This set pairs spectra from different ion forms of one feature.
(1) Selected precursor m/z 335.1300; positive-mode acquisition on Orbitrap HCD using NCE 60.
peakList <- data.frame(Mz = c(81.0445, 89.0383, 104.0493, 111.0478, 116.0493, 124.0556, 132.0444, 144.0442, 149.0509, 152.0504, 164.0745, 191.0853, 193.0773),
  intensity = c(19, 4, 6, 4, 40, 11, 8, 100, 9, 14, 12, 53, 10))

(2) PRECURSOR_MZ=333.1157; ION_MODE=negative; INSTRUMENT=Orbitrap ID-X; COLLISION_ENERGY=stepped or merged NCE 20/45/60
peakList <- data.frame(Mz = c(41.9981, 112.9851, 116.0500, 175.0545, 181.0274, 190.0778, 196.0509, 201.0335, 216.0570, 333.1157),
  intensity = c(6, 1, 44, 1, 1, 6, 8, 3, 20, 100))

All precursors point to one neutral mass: 334.1227 from 335.1300 as [M+H]+, 334.1230 from 333.1157 as [M-H]-.
FORMULA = C19H15FN4O
FRAGMENTS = from the [M-H]- precursor, 196.0509 C11H6N3O-, 190.0778 C10H9FN3-, 116.0500 C8H6N-, 41.9981 CNO-
SMILES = Cc1c(C#N)cccc1C(=O)Nc1ccc(-n2ccnc2C)c(F)c1
